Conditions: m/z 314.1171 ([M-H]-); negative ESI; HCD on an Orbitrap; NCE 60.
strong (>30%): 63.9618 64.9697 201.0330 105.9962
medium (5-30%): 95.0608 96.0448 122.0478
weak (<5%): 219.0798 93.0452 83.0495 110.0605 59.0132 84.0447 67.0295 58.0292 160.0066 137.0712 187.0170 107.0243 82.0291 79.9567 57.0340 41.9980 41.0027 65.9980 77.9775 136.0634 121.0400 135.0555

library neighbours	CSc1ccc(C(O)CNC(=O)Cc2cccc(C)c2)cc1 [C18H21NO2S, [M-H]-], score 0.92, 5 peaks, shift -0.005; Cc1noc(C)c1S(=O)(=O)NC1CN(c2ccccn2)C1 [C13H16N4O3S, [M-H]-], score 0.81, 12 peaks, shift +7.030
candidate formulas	C8H22ClN7O2S (-0.1 ppm), C11H23FNO6P (-1.0 ppm), C14H22NO5P (+2.6 ppm), C13H21N3O4S (-2.9 ppm), C11H20F3N3O2S (+4.9 ppm); 24 CHNOPSFCl formulas within 5 ppm
formula	C13H21N3O4S
fragments	201.0330 C7H9N2O3S-; 64.9697 HO2S-; 63.9618 O2S-
groups	tertiary amine, sulfonamide
smiles	Cc1noc(C)c1S(=O)(=O)NC1CN(C2CCOCC2)C1
